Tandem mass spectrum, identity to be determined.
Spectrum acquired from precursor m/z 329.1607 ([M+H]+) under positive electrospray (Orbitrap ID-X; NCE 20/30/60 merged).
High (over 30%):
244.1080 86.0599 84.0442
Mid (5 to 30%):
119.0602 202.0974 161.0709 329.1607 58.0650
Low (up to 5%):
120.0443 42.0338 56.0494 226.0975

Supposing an [M+H]+ ion, M works out to 329.1607 - 1.0073 = 328.1534 Da.
23 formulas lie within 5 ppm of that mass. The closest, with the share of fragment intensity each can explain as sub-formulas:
C17H20N4O3 -0.4 ppm, 100%
C12H21ClN8O +2.3 ppm, 94%
C10H20N10OS -2.4 ppm, 94%
C11H21N8O2P +2.8 ppm, 100%
C10H17FN10O2 +4.3 ppm, 100%
Parsimony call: C17H20N4O3 (-0.4 ppm, RDBE 10) beats C11H21N8O2P, which covers the fragments equally but needs more heteroatom kinds.
Fragments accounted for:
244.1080 C13H14N3O2+, loss of C4H7NO
202.0974 C11H12N3O+, loss of C6H9NO2
161.0709 C9H9N2O+, loss of C8H12N2O2
120.0443 C7H6NO+, loss of C10H15N3O2
86.0599 C4H8NO+, loss of C13H13N3O2
84.0442 C4H6NO+, loss of C13H15N3O2
58.0650 C3H8N+, loss of C14H13N3O3
Identification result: N-[4-(4-methyl-6-oxo-1,6-dihydropyrimidin-2-yl)phenyl]-2-(morpholin-3-yl)acetamide (C17H20N4O3) with SMILES C1COCC(CC(=O)Nc2ccc(-c3nc(=O)cc(C)[nH]3)cc2)N1.
